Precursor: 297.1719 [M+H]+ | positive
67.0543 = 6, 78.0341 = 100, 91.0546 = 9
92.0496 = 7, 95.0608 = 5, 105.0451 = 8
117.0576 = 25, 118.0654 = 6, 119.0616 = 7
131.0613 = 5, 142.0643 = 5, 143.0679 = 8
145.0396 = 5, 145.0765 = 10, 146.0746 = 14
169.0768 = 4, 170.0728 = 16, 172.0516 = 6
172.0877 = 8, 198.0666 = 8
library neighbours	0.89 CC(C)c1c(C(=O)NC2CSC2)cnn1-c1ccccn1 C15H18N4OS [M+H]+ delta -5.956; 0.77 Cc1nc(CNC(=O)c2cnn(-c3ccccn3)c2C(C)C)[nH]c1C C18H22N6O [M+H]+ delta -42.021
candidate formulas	C17H20N4O (+3.1 ppm), C16H25ClN2O (-3.1 ppm), C14H24N4OS (-8.3 ppm); 20 CHNOPSFCl formulas within 10 ppm
formula	C17H20N4O
smiles	CC(C)c1c(C(=O)NC2CC=CC2)cnn1-c1ccccn1
name	N-(cyclopent-3-en-1-yl)-5-(propan-2-yl)-1-(pyridin-2-yl)-1H-pyrazole-4-carboxamide
instrument	Bruker timsTOF Pro 2
collision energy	60 eV
ccs	174.3
